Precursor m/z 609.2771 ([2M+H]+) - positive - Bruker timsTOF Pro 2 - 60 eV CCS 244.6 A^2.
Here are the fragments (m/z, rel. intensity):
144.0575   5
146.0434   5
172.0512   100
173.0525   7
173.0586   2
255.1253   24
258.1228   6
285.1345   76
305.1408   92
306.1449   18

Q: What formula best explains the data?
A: C15H17FN4O2
Q: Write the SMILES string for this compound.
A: O=C(c1cccc(-n2cncn2)c1)N1CCCC(F)(CO)C1
Q: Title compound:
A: {3-fluoro-1-[3-(1H-1,2,4-triazol-1-yl)benzoyl]piperidin-3-yl}methanol
